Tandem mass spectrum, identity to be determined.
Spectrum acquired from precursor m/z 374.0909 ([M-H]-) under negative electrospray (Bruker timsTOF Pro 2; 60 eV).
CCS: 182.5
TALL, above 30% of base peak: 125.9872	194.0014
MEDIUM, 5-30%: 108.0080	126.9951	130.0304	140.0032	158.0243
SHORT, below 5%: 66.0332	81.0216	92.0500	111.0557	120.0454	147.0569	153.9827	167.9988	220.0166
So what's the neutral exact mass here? 375.0986
Molecular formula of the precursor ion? C18H17ClN3O4-
Formula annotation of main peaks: 194.0014 C9H5ClNO2-; 126.9951 C6H4ClO-; 108.0080 C5H2NO2-
The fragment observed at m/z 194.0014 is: C9H5ClNO2-
Which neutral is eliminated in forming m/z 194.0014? C9H12N2O2
What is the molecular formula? C18H18ClN3O4
Sum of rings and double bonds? 11
Structural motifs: amide; phenol; benzene ring; pyrrolidine; aryl chloride
Predicted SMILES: CN(C)C(=O)c1ncoc1C1C2CC1N(C(=O)c1ccc(O)c(Cl)c1)C2
Putative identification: 5-[2-(3-chloro-4-hydroxybenzoyl)-2-azabicyclo[2.1.1]hexan-5-yl]-N,N-dimethyl-1,3-oxazole-4-carboxamide
